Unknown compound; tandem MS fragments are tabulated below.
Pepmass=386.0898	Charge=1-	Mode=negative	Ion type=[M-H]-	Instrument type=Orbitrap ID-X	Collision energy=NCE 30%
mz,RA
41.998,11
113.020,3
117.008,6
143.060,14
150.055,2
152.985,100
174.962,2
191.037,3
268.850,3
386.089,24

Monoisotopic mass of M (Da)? 387.0986
Looking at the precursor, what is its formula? C19H17ClN3O4-
Dominant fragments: 152.985 C6H2ClN2O-, 143.060 C9H7N2-, 117.008 C6HN2O-, 41.998 CNO-
Key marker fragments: 41.998 = cyanate
Give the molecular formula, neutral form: C19H18ClN3O4
2D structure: c1ccccc1COC(=O)N1CCC2(CC1)OC(=O)Nc1nc(Cl)ccc12
